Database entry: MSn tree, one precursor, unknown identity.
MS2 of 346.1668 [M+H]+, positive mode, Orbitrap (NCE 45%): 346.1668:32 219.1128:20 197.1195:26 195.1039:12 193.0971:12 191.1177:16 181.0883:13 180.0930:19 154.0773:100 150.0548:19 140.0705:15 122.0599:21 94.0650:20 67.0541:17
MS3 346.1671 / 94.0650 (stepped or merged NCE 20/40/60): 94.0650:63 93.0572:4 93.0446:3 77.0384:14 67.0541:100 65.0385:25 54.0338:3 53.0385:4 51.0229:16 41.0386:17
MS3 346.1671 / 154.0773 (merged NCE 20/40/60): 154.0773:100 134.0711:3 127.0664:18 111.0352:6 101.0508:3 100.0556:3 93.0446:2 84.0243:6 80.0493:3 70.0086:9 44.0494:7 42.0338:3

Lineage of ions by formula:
C17H21FN5O2+, minus C11H13FN4O2 gives C6H8N+
C17H21FN5O2+, minus C10H12N2O2 gives C7H9FN3+
{"formula": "C17H20FN5O2", "smiles": "Cc1ncnc(N2CCN(C(=O)c3onc4c3CCCC4)CC2)c1F"}
